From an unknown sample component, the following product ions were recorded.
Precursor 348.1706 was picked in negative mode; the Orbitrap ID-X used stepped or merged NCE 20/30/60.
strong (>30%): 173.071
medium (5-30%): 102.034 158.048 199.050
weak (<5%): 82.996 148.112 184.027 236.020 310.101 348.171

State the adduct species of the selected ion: [M-H]-. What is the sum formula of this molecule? C21H23N3O2. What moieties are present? amide; benzene ring. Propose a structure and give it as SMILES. CCCCc1ccc(NC(=O)Cc2nn(C)c(=O)c3ccccc23)cc1.
